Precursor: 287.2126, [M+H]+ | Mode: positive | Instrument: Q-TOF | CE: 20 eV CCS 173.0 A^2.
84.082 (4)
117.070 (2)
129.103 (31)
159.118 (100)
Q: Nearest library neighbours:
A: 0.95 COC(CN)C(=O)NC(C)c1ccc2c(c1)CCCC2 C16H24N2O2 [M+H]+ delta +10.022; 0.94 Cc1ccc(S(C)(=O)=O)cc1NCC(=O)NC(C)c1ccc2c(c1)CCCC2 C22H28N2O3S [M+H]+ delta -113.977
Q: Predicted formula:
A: C18H26N2O
Q: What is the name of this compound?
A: 3-{[1-(5,6,7,8-tetrahydronaphthalen-2-yl)ethyl]amino}azepan-2-one
Q: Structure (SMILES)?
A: CC(NC1CCCCNC1=O)c1ccc2c(c1)CCCC2
